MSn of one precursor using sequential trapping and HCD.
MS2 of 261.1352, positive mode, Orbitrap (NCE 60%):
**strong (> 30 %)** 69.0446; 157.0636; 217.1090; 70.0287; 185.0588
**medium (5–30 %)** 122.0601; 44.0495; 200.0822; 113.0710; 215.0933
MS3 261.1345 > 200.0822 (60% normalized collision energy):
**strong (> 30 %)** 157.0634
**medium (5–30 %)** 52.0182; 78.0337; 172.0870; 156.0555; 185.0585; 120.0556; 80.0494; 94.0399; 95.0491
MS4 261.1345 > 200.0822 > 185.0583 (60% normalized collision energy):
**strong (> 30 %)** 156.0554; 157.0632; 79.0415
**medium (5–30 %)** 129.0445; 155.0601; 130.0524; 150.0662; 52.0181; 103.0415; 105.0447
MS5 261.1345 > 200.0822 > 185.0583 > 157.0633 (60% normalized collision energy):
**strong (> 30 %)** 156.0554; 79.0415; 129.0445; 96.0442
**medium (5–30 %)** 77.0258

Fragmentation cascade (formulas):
C13H17N4O2+ -(C2H7NO)-> C11H10N3O+ -(CH3)-> C10H7N3O+ -(CO)-> C9H7N3+
Question: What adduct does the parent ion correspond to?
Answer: [M+H]+
Question: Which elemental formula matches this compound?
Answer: C13H16N4O2
Question: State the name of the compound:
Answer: Cardiogenol C
Question: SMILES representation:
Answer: COc1ccc(Nc2nccc(NCCO)n2)cc1
